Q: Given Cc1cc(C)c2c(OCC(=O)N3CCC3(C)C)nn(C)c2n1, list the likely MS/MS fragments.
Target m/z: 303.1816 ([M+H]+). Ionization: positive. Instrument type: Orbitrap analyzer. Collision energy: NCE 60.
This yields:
S, > 30 %: 178.0975 [C9H12N3O+]; 177.0897 [C9H11N3O+]; 163.0740 [C8H9N3O+]; 190.0975 [C10H12N3O+]
M, 5–30 %: 124.0756 [C7H10NO+]; 162.1026 [C9H12N3+]; 175.0742; 152.0706
